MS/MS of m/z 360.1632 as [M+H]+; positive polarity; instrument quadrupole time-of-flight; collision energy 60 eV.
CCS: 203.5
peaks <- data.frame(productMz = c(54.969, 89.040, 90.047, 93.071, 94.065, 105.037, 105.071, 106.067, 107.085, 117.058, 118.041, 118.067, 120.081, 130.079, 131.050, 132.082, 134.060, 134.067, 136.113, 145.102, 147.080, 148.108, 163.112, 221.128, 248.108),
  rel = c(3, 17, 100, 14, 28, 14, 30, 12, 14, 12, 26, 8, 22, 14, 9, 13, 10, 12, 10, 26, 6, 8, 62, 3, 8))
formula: C20H25NO3S
fragments: 163.112 C11H15O+; 105.071 C8H9+; 90.047 C7H6+
smiles: Cc1cc2c(o1)CC(C)(C)CC2NC(=O)c1cccc(CS(C)=O)c1
